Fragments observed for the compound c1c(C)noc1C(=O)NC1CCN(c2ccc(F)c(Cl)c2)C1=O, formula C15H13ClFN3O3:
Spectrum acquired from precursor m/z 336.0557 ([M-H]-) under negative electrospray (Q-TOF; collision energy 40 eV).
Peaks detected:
| m/z | rel. int. | ion |
|---|---|---|
| 82.0302 | 16 | C4H4NO- |
| 108.0450 | 5 |  |
| 110.0251 | 19 | C5H4NO2- |
| 144.0019 | 100 | C6H4ClFN- |
| 146.0414 | 4 | C9H5FN- |
| 156.0016 | 4 | C7H4ClFN- |
| 169.9807 | 12 |  |
| 171.9973 | 8 | C7H4ClFNO- |
| 180.0010 | 4 | C9H4ClFN- |
| 197.0297 | 73 | C9H7ClFN2- |
| 225.0238 | 12 | C10H7ClFN2O- |
| 253.0205 | 31 | C11H7ClFN2O2- |
